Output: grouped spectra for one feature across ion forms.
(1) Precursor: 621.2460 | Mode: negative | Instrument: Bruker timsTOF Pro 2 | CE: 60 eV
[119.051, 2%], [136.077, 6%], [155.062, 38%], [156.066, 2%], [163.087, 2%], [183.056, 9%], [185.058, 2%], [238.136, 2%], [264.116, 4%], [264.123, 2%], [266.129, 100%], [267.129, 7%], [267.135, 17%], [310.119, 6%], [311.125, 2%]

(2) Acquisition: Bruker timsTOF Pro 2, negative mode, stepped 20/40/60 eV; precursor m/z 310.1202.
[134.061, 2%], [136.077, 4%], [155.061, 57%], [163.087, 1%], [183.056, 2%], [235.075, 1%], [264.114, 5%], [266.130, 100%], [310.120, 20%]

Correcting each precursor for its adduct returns 311.1266 from 621.2460 as [2M-H]-, 311.1275 from 310.1202 as [M-H]-.
FORMULA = C17H17N3O3
FRAGMENTS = from the [M-H]- precursor, 266.130 C16H16N3O-, 264.114 C16H14N3O-, 155.061 C10H7N2-
SMILES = O=C(O)C1CCCCN1C(=O)c1cnc(-c2ccccc2)nc1
